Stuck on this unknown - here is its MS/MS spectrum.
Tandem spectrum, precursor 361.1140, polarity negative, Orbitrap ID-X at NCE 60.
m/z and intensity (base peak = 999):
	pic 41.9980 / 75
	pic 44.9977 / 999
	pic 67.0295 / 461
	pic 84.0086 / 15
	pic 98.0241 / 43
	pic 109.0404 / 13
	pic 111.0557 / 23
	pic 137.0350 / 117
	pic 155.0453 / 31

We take [M+HCOO]-, so the intact neutral weighs 361.1140 - 44.9982 = 316.1158 Da.
Formula: C15H16N4O4, -4.3 ppm, RDBE 10 (one of 27 candidates at 5 ppm).
Given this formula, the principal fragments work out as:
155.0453 C6H7N2O3-, loss of C10H10N2O3
137.0350 C6H5N2O2-, loss of C10H12N2O4
98.0241 C4H4NO2-, loss of C12H13N3O4
67.0295 C3H3N2-, loss of C13H14N2O6
41.9980 CNO-, loss of C15H17N3O5; cyanate
Cleaved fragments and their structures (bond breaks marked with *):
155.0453 *NC(=O)CN1C(=O)CCC1=O
98.0241 *N1C(=O)CCC1=O
67.0295 *n1cccn1
Final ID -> O=C(CN1C(=O)CCC1=O)NCC(c1ccco1)n1cccn1 | C15H16N4O4
